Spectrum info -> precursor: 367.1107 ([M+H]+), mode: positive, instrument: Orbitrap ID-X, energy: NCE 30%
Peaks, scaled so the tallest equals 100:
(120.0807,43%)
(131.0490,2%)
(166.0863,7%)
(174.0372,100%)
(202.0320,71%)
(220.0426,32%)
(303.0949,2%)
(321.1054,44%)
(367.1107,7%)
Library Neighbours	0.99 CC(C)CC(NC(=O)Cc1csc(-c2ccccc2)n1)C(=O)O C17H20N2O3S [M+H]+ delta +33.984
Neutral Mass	366.1038
Formula	C20H18N2O3S
Fragments	321.1054 C19H17N2OS+; 202.0320 C11H8NOS+; 174.0372 C10H8NS+; 166.0863 C9H12NO2+; 120.0807 C8H10N+
Neutral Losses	CH2O2 (formic acid (or H2O + CO)) to 321.1054
Diagnostic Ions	120.0807 = phenylalanine immonium
Rdbe	13
Groups	carboxylic acid; amide; benzene ring; thiazole
Smiles	c1(-c2nc(CC(=O)NC(Cc3ccccc3)C(=O)O)cs2)ccccc1
